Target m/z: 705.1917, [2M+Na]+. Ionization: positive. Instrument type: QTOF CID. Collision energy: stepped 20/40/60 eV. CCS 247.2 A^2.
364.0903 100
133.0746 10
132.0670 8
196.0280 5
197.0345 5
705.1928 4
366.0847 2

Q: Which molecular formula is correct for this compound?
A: C15H17F2N3O2S
Q: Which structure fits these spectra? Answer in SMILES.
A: C1Cc2cc(F)cc(F)c2N(S(=O)(=O)c2cn(CC)c(C)n2)C1
